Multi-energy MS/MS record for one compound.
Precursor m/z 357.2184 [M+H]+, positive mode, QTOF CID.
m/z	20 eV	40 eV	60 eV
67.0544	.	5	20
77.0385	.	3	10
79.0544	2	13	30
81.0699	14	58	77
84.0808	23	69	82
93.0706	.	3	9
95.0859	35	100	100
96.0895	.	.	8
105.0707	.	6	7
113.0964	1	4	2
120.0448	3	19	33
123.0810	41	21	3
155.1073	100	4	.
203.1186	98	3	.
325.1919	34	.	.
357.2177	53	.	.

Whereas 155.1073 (C9H15O2+) is the most intense fragment under gentle conditions, 95.0859 (C7H11+) prevails under harsh ones.
FORMULA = C21H28N2O3
SMILES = c12ccccc1oc(C1CCCCN1C(=O)CC1CCCC(OC)C1)n2
